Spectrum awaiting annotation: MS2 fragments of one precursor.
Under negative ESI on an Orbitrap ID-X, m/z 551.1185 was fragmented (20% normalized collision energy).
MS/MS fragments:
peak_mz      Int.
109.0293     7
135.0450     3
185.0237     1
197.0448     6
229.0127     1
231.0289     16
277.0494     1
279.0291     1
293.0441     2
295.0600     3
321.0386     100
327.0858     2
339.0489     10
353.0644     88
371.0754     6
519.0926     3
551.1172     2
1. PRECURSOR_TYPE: [M-H]-
2. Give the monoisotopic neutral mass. 552.1268
3. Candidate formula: C28H24O12
4. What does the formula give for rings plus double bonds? 17
5. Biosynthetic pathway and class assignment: Shikimates and Phenylpropanoids > Lignans > Neolignans
6. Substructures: carboxylic acid; ester; phenol; methoxy; benzene ring
7. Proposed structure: COC(=O)C1c2c(C=CC(=O)OC(Cc3ccc(O)c(O)c3)C(=O)O)ccc(O)c2OC1c1ccc(O)c(O)c1
8. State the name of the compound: Monomethyl lithospermate
9. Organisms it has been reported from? Salvia miltiorrhiza, Lithospermum erythrorhizon
